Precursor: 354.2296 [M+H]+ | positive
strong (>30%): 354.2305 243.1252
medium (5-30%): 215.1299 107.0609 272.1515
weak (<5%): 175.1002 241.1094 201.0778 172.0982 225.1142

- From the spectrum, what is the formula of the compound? C20H27N5O
- Unsaturation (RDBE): 10
- Putative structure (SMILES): CC(C)c1nn(-c2nc(C)cc(C)n2)cc1C(=O)N1CC2C(C1)C2(C)C
- Instrument: Bruker timsTOF Pro 2
- Energy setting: 20/40/60 eV combined
- CCS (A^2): 191.9
